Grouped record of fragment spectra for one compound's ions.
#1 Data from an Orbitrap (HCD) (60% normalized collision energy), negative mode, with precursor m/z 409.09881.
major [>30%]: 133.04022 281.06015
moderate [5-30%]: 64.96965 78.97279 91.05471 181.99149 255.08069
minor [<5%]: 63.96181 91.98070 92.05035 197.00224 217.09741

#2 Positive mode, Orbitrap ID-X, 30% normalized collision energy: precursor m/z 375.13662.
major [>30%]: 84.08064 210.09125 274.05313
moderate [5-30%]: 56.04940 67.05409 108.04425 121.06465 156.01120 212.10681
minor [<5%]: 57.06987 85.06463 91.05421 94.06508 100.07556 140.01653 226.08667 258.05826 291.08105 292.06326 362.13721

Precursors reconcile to 374.1294 from 409.09881 as [M+Cl]-, 374.1293 from 375.13662 as [M+H]+.
Formula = C19H22N2O4S
Fragments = from the [M+Cl]- precursor, 281.06015 C12H13N2O4S-, 181.99149 C7H4NO3S-, 91.05471 C7H7-, 78.97279 HNO2S-, 64.96965 HO2S-
Smiles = O=C(Cc1ccccc1)Nc1ccc(S(=O)(=O)NCC2CCCO2)cc1
